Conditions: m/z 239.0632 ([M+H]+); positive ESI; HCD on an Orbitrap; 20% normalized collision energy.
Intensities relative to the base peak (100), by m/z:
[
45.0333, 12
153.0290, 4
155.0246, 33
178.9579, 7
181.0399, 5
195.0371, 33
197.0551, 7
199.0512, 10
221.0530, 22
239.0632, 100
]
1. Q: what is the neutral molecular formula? C8H9F3N2O3
2. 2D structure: Cc1nn(CCO)c(C(F)(F)F)c1C(=O)O
3. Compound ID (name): 1-(2-hydroxyethyl)-3-methyl-5-(trifluoromethyl)-1H-pyrazole-4-carboxylic acid
